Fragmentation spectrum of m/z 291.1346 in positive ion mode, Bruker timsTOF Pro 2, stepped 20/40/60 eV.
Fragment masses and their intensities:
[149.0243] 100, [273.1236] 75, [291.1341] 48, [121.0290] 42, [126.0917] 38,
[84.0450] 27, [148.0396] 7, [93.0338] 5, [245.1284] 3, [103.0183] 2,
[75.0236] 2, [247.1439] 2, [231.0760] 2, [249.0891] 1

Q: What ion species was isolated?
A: [M+H]+
Q: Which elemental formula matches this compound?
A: C15H18N2O4
Q: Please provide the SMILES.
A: CC(C)N1CCC(NC(=O)c2cccc(C(=O)O)c2)C1=O
